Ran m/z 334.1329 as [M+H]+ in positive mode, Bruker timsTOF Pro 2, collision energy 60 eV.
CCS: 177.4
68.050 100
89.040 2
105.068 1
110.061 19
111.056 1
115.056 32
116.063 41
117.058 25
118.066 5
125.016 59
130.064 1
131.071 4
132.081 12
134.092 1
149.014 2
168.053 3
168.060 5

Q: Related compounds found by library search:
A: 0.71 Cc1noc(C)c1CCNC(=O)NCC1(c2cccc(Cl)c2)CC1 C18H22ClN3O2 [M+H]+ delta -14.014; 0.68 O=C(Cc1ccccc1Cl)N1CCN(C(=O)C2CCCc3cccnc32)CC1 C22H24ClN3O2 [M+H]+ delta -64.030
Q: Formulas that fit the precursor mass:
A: C16H25Cl2NO2 (-1.8 ppm), C14H23NO6S (+3.0 ppm), C17H20ClN3O2 (+3.7 ppm), C10H22F3N5S2 (-3.7 ppm); 56 CHNOPSFCl formulas within 10 ppm
Q: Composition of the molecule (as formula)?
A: C17H20ClN3O2
Q: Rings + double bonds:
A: 9
Q: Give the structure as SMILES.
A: N(C(=O)N(C)Cc1c(C)noc1C)C1CC1c1ccccc1Cl
Q: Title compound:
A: 3-[2-(2-chlorophenyl)cyclopropyl]-1-[(3,5-dimethyl-1,2-oxazol-4-yl)methyl]-1-methylurea
